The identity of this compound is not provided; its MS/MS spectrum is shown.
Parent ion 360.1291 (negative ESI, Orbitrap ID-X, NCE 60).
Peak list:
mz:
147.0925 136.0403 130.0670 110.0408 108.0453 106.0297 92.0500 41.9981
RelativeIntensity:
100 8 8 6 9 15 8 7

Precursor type [M+Cl]-; M(neutral) = 360.1291 - 34.9694 = 325.1597 Da.
Of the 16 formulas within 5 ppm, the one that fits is C16H21F2N3O2 (-1.5 ppm, RDBE 7).
Going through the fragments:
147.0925 C9H11N2-, loss of C7H10ClF2NO2
136.0403 C7H6NO2-, loss of C9H15ClF2N2
130.0670 C6H9FNO-, loss of C10H12ClFN2O
110.0408 C6H5FN-, loss of C10H16ClFN2O2
108.0453 C6H6NO-, loss of C10H15ClF2N2O
92.0500 C6H6N-, loss of C10H15ClF2N2O2
41.9981 CNO-, loss of C15H21ClF2N2O; cyanate
Annotation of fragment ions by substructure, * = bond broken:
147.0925 *Nc1cnc2c(c1)CCCC2
What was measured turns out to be O=C(Nc1cnc2c(c1)CCCC2)N1CCC(F)(F)C(CO)C1, i.e. C16H21F2N3O2.
Alternative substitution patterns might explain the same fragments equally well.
